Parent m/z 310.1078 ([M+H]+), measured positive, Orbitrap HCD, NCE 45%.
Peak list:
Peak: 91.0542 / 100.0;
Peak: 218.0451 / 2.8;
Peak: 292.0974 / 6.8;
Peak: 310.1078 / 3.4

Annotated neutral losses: H2O (water) to 292.0974
What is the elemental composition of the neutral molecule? C18H15NO4
Molecular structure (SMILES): CN(Cc1ccccc1)c1ccc2cc(C(=O)O)c(=O)oc2c1
Substance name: 7ACC2
